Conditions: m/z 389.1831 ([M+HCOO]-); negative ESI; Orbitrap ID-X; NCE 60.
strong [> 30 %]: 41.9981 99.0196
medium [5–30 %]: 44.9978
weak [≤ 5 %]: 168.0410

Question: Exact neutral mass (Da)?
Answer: 344.1848
Question: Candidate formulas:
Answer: C17H32Cl2F2 (0.0 ppm), C18H24N4O3 (+0.2 ppm), C16H26F2N4S (+0.8 ppm), C18H32O2S2 (+1.5 ppm), C13H25ClN8O (+2.6 ppm); 23 CHNOPSFCl formulas within 5 ppm
Question: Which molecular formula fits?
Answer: C18H24N4O3
Question: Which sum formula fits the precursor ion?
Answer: C19H25N4O5-
Question: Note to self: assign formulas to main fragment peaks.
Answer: 99.0196 C3H3N2O2-; 41.9981 CNO-
Question: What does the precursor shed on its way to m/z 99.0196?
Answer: C16H22N2O3
Question: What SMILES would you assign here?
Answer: O=C(NCCN1C(=O)CNC1=O)N1CCC(Cc2ccccc2)CC1
